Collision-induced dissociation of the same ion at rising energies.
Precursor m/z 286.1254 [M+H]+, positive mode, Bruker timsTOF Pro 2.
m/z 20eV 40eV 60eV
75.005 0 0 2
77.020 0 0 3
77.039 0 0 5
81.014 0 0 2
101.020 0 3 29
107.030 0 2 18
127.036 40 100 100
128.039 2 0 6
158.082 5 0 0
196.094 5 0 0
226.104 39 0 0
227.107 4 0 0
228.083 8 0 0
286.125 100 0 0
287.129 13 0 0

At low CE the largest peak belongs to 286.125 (C14H18F2NO3+); by high CE, 127.036 (C7H5F2+) is largest.
Fragments	226.104 C12H14F2NO+, 127.036 C7H5F2+, 107.030 C7H4F+
Formula	C14H17F2NO3
Smiles	c1ccc(CN2CC(C)OC(C(=O)OC)C2)c(F)c1F
Name	methyl (6R)-4-[(2,3-difluorophenyl)methyl]-6-methylmorpholine-2-carboxylate
